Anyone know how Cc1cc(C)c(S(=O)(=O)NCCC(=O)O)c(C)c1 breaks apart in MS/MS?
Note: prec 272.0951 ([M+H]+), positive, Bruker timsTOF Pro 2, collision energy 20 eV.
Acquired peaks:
high:
119.0859 [C9H11+] 183.0476 [C9H11O2S+]
mid:
212.0737 [C10H14NO2S+]
low:
91.0547
